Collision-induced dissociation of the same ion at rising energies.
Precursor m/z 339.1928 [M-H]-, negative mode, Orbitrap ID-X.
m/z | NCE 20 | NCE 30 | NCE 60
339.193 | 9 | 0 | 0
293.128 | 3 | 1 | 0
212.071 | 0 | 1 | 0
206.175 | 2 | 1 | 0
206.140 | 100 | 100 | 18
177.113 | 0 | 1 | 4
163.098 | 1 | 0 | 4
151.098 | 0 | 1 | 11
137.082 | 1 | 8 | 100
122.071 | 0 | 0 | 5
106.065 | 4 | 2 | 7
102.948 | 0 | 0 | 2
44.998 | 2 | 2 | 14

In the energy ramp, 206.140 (C10H16N5-) starts as the base peak and 137.082 (C6H9N4-) ends as it.
{"formula": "C18H24N6O", "smiles": "Cc1cccc(NC(=O)N2CCN(c3cnnc(N(C)C)c3)CC2)c1"}
